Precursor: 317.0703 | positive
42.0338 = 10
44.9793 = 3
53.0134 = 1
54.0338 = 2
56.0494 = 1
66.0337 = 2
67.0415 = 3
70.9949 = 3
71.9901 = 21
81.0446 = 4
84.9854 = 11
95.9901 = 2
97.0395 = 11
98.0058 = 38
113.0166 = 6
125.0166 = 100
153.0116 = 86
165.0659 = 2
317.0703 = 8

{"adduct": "[M+H]+", "formula": "C14H12N4O3S", "groups": "amide, thioether, benzene ring, pyrimidine", "smiles": "O=C(CSc1ncccn1)NN=Cc1ccc2c(c1)OCO2", "instrument": "Orbitrap ID-X, MSn scans merged into one pseudo-MS2", "collision_energy": "NCE 15/20/30/40/60 merged"}
